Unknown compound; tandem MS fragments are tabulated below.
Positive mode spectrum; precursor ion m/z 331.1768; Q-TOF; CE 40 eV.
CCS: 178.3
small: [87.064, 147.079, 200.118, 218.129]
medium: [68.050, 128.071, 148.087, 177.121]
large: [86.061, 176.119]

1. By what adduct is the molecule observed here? [M+H]+
2. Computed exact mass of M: 330.1692
3. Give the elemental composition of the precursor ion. C17H23N4O3+
4. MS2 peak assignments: 176.119 C10H14N3+; 148.087 C8H10N3+; 128.071 C6H10NO2+; 86.061 C4H8NO+; 68.050 C4H6N+
5. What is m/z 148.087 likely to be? C8H10N3+
6. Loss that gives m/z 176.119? C7H9NO3
7. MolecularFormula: C17H22N4O3
8. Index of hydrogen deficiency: 9
9. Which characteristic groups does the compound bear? amide; alcohol; benzene ring; pyrrolidine; imidazole
10. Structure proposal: CCn1c(NC(=O)C2CC(O)CN2C(C)=O)nc2cc(C)ccc21
